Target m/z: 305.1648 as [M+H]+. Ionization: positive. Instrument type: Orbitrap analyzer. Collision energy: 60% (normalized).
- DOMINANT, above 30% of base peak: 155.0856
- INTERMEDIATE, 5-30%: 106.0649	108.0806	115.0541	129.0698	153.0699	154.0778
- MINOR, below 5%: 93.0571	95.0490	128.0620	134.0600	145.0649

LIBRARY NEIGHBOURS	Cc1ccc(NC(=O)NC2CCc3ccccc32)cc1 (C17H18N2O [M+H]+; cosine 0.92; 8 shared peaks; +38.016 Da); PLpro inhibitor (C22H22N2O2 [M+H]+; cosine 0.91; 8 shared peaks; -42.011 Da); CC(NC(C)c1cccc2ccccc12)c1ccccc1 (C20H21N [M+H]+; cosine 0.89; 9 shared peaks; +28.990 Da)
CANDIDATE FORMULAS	C20H20N2O (-0.1 ppm), C12H21F5N2O (+0.4 ppm), C14H25ClF4 (-1.9 ppm); 12 CHNOPSFCl formulas within 5 ppm
FORMULA	C20H20N2O
FRAGMENTS	155.0856 C12H11+, 153.0699 C12H9+, 108.0806 C7H10N+
CLASS	Naphthalenes
GROUPS	amide; aniline nitrogen; benzene ring
SMILES	Cc1ccc(N)cc1C(=O)NC(C)c1cccc2ccccc12
